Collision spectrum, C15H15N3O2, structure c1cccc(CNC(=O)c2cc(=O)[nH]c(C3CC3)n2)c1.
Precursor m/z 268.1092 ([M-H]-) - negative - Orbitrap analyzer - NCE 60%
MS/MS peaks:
[41.999 <0.064> = CNO-; 65.999 <0.027>; 66.035 <1.000>; 67.030 <0.047> = C3H3N2-; 133.042 <0.026>; 135.057 <0.154>]
